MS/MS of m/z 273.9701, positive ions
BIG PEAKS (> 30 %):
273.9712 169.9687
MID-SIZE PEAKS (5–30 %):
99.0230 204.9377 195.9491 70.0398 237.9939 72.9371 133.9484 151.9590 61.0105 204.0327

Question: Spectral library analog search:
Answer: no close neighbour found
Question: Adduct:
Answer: [M+H]+
Question: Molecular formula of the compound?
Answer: C10H6Cl3N3
Question: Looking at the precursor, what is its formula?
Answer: C10H7Cl3N3+
Question: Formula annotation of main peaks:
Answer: 204.9377 C8H4Cl3+, 169.9687 C8H4Cl2+, 70.0398 C2H4N3+
Question: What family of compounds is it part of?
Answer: Benzene and substituted derivatives / Halobenzenes
Question: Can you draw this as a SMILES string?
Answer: ClC(=Cn1cncn1)c1ccc(Cl)cc1Cl
Question: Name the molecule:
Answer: Loreclezole
Question: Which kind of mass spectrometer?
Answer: Orbitrap ID-X, MSn scans merged into one pseudo-MS2
Question: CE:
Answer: stepped or merged NCE 20/40/45/60
